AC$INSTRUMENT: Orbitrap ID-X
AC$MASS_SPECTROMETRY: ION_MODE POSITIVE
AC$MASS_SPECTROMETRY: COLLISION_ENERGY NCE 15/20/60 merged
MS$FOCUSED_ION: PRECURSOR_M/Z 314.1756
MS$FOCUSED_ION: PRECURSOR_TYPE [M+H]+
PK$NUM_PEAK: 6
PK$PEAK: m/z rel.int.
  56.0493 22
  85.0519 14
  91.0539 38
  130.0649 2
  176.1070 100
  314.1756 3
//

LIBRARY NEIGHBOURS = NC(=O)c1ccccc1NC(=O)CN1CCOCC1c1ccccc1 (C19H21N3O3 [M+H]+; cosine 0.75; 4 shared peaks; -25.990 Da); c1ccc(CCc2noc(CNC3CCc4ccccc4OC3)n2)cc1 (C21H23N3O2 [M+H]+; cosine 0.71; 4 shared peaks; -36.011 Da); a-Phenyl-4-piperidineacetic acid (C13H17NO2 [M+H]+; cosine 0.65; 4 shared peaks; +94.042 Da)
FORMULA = C19H23NO3
SMILES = O1CCNCC1C(Oc1ccccc1OCC)c1ccccc1
NAME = Reboxetine
